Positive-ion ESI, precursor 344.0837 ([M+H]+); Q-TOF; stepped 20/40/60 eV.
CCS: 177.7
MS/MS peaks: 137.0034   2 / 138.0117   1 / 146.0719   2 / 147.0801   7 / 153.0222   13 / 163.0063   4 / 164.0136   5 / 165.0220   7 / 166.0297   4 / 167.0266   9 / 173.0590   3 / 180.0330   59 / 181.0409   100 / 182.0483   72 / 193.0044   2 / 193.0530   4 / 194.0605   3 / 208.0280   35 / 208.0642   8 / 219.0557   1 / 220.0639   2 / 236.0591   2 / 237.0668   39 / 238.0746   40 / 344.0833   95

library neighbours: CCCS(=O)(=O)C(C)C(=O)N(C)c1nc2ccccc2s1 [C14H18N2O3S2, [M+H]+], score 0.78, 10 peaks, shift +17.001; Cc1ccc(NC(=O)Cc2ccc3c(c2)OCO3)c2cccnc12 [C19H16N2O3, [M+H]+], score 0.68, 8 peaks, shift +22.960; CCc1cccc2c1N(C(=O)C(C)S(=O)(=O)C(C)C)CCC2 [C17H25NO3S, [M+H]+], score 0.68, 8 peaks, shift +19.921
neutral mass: 343.0757
candidate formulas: C8H17ClF3N3O6 (+1.8 ppm), C14H18ClN3O3S (+2.0 ppm), C14H18ClF4NS (-5.9 ppm), C8H16F2N7O2PS (-8.1 ppm), C11H19ClF5NOS (-9.3 ppm); 98 CHNOPSFCl formulas within 10 ppm
formula: C14H18ClN3O3S
fragments: 238.0746 C11H13ClN3O+; 208.0642 C10H11ClN3+; 208.0280 C9H7ClN3O+; 182.0483 C8H9ClN3+; 180.0330 C8H7ClN3+; 165.0220 C8H6ClN2+; 163.0063 C8H4ClN2+; 153.0222 C7H6ClN2+
smiles: CC(C)S(=O)(=O)C(C)C(=O)Nc1nc2cc(Cl)ccc2n1C
